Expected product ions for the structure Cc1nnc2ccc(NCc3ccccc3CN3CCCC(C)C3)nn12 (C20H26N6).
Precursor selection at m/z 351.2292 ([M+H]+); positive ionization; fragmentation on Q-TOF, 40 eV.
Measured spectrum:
351.228 | 5 <C20H27N6+>
254.137 | 4
252.125 | 46 <C14H14N5+>
250.109 | 7 <C14H12N5+>
242.165 | 6
202.160 | 100 <C14H20N+>
200.144 | 5 <C14H18N+>
160.062 | 8 <C7H6N5+>
156.081 | 6 <C11H10N+>
143.061 | 4
137.083 | 4
135.067 | 24 <C6H7N4+>
118.066 | 17 <C8H8N+>
105.070 | 73 <C8H9+>
98.096 | 6 <C6H12N+>
91.054 | 8 <C7H7+>
Ion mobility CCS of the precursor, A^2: 190.1
